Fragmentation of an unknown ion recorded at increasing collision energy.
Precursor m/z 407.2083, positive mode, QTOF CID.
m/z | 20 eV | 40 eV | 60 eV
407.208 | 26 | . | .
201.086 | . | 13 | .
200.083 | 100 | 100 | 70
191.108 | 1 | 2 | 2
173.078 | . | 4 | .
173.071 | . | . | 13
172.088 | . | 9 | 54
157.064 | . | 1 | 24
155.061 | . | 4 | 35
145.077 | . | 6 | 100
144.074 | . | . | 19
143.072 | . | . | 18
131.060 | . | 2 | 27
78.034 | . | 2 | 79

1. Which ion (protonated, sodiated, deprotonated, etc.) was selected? [M+H]+
2. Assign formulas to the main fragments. 200.083 C11H10N3O+, 173.071 C10H9N2O+, 172.088 C10H10N3+, 157.064 C11H9O+, 155.061 C10H7N2+, 78.034 C5H4N+
3. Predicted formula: C23H26N4O3
4. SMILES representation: CCc1c(C(=O)N2CC(Cc3cc(OC)cc(OC)c3)C2)cnn1-c1ccccn1
